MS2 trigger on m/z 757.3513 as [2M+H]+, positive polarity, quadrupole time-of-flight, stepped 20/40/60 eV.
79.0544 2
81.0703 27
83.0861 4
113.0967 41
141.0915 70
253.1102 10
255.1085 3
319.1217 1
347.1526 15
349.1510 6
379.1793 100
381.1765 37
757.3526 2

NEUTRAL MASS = 378.1710
FORMULA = C20H27ClN2O3
FRAGMENTS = 141.0915 C8H13O2+, 113.0967 C7H13O+, 81.0703 C6H9+
RDBE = 8
SMILES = COCCC1(C(=O)Nc2cc(C(=O)N3CCCCC3)ccc2Cl)CCC1
